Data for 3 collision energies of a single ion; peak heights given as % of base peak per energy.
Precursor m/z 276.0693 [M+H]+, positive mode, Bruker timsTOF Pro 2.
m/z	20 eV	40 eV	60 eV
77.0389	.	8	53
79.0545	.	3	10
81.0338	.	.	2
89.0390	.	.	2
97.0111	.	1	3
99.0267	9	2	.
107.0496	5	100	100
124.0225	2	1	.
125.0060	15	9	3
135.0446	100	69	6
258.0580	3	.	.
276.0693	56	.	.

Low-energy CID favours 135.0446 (C8H7O2+), whereas high-energy CID favours 107.0496 (C7H7O+).
Q: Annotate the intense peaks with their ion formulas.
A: 135.0446 C8H7O2+; 125.0060 C6H5OS+; 107.0496 C7H7O+; 77.0389 C6H5+
Q: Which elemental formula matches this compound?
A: C14H13NO3S
Q: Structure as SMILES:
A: Cc1cscc1C(=O)NCc1ccc(C(=O)O)cc1
